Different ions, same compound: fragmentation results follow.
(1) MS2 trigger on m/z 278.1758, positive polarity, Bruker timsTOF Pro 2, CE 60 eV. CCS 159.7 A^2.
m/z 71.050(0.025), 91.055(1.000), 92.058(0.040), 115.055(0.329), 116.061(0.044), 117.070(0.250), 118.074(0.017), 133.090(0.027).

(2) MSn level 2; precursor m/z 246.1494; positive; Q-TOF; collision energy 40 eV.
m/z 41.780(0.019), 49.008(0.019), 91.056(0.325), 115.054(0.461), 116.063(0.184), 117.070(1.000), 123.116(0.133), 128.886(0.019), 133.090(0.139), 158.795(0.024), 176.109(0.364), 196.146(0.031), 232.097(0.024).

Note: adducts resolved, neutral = 277.1685 from 278.1758 as [M+H]+, 277.1683 from 246.1494 as [M+H-CH3OH]+.
Formula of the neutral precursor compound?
C16H23NO3
Note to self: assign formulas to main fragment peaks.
from the [M+H-CH3OH]+ precursor, 133.090 C9H11N+; 117.070 C9H9+; 116.063 C9H8+; 115.054 C9H7+; 91.056 C7H7+
SMILES:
COCC(Cc1ccccc1)N(C)C(=O)C1CCCO1
Any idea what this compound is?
(2S)-N-(1-methoxy-3-phenylpropan-2-yl)-N-methyloxolane-2-carboxamide
